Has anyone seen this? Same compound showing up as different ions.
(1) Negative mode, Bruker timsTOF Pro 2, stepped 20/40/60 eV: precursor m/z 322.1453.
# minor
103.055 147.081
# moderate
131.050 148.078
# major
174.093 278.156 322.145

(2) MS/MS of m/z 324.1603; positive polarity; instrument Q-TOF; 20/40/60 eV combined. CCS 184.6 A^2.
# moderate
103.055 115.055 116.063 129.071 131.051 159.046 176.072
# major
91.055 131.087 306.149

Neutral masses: 323.1526 from 322.1453 as [M-H]-, 323.1530 from 324.1603 as [M+H]+.
formula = C20H21NO3
fragments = from the [M-H]- precursor, 278.156 C19H20NO-; 174.093 C11H12NO-; 148.078 C9H10NO-; 131.050 C9H7O-; 103.055 C8H7-
name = 2-{2-[(3-phenylcyclobutyl)carbamoyl]ethyl}benzoic acid
smiles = O=C(CCc1ccccc1C(=O)O)NC1CC(c2ccccc2)C1
